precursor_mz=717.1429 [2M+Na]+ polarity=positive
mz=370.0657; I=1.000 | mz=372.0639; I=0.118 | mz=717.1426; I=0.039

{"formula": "C16H17N3O2S2", "instrument": "Bruker timsTOF Pro 2", "collision_energy": "20 eV", "ccs": "255.2"}
